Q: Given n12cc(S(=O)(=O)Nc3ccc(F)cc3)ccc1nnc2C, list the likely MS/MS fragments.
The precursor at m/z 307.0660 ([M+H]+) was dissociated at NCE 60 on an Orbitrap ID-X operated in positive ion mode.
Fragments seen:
(53.026 0.028) (54.034 0.078) (55.041 0.176) (92.049 0.024)[C6H6N+] (106.052 0.060) (109.063 0.045) (111.048 0.227) (132.055 0.032)[C7H6N3+] (133.063 1.000)[C7H7N3+] (148.055 0.028) (165.053 0.250)
